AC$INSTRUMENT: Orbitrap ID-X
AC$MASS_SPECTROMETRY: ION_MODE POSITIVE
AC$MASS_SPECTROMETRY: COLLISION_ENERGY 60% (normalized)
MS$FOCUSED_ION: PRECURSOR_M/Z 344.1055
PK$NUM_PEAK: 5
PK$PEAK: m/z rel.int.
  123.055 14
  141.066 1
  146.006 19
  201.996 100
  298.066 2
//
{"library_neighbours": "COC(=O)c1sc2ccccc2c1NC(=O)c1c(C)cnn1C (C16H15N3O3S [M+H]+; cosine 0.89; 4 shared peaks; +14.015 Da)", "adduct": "[M+H]+", "neutral_mass": "343.0991", "candidate_formulas": "C10H14FN9O2S (+2.1 ppm), C17H17N3O3S (-2.4 ppm), C15H11F2N7O (-3.2 ppm), C13H20ClF2NO5 (-4.6 ppm); 41 CHNOPSFCl formulas within 5 ppm", "formula": "C17H17N3O3S", "precursor_ion": "C17H18N3O3S+", "fragments": "201.996 C10H4NO2S+; 146.006 C8H4NS+; 123.055 C6H7N2O+", "smiles": "CCOC(=O)c1c(NC(=O)c2c(C)cnn2C)sc2ccccc12"}
